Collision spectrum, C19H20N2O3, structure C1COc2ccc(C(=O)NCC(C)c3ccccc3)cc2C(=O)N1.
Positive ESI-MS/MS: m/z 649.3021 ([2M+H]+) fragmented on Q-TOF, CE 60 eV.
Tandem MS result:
abundant [30-100%] at m/z 190.050.
less abundant [5-30%] at m/z 91.055, 207.077, 325.154.
low abundance [0-5%] at m/z 119.085, 147.008, 164.071.
Ion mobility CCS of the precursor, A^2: 249.2
